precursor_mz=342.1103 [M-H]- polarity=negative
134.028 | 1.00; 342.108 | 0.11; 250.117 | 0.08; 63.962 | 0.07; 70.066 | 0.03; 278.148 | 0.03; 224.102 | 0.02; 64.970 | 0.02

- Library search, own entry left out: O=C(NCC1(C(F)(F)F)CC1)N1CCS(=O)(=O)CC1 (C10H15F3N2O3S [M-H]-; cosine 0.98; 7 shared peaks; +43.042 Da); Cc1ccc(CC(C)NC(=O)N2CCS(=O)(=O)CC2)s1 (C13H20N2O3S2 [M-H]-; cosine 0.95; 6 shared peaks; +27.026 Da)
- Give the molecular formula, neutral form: C12H20F3N3O3S
- What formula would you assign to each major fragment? 250.117 C10H15F3N3O-, 134.028 C4H8NO2S-, 63.962 O2S-
- SMILES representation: O=C(NCC1CCN(CC(F)(F)F)C1)N1CCS(=O)(=O)CC1
- MS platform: Orbitrap ID-X
- Which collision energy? NCE 20
